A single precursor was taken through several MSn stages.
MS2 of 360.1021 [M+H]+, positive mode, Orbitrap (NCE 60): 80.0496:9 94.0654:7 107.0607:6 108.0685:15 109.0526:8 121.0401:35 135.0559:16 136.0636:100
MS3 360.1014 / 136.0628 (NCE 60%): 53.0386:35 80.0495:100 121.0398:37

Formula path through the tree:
C17H18N3O4S+, minus C10H10NO3S gives C7H8N2O+
From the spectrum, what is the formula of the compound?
C17H17N3O4S
Structure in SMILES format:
C1CC(=O)N(c2ccc(S(=O)(=O)Nc3cnc4c(c3)CCO4)cc2)C1
